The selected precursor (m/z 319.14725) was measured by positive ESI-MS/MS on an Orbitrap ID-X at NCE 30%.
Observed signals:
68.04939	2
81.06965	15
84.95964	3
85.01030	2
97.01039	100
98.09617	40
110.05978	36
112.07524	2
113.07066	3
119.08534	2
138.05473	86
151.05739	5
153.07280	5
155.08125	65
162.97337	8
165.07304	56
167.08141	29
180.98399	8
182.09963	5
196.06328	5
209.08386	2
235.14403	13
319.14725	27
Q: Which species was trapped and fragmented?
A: [M+H]+
Q: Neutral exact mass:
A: 318.1402
Q: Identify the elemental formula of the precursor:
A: C17H23N2O2S+
Q: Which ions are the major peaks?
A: 155.08125 C7H11N2O2+, 138.05473 C7H8NO2+, 97.01039 C5H5S+
Q: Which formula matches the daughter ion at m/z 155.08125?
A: C7H11N2O2+
Q: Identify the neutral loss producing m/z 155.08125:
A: C10H12S
Q: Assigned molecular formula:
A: C17H22N2O2S
Q: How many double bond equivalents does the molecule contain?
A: 8
Q: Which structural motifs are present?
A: amide, thiophene
Q: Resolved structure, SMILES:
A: c1(CC(=O)NCC2(c3cccs3)CCCC2)c(C)noc1C
